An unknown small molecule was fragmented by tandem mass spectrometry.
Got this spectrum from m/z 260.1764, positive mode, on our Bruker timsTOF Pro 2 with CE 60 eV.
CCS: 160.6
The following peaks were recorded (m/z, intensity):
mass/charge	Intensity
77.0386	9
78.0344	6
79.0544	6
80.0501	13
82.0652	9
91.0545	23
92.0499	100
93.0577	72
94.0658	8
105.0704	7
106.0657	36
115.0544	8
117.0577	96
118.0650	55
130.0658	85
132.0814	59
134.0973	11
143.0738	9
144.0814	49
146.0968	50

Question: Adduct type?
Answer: [M+H]+
Question: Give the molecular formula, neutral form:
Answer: C15H21N3O
Question: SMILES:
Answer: C=CCNC(=O)N1CCC(Cc2cccnc2)CC1
